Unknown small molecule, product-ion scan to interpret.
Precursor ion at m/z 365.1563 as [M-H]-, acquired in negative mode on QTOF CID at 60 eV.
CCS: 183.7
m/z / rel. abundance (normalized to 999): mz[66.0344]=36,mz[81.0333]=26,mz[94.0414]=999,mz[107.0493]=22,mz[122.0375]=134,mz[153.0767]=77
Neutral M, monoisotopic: 366.1638. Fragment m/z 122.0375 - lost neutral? C11H18FN3S. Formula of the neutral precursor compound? C16H23FN6OS. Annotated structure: C(=O)(CCc1nnc[nH]1)N(C)CC1CC(F)CN1Cc1csc(C)n1.
